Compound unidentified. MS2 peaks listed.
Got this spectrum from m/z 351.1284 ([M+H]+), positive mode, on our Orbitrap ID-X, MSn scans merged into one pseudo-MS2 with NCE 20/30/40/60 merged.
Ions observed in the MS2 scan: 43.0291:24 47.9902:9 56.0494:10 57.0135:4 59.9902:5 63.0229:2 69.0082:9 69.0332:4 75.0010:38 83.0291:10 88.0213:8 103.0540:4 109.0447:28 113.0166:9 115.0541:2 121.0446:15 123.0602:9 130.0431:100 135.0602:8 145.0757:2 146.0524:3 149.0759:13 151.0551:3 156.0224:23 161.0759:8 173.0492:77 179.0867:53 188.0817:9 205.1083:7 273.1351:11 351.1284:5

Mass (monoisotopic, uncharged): 350.1213. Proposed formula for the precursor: C16H20FN4O2S+. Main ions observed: 179.0867 C11H12FO+, 173.0492 C5H9N4OS+, 156.0224 C5H6N3OS+, 149.0759 C10H10F+, 130.0431 C4H8N3S+, 121.0446 C8H6F+, 109.0447 C7H6F+, 43.0291 CH3N2+. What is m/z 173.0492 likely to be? C5H9N4OS+. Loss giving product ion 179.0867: C5H8N4OS. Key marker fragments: 109.0447 = fluorobenzyl. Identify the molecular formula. C16H19FN4O2S. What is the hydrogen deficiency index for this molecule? 9. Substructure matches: urea; benzene ring; aryl fluoride. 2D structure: CCc1nnc(NC(=O)NC2(c3ccc(F)cc3)CCOCC2)s1.
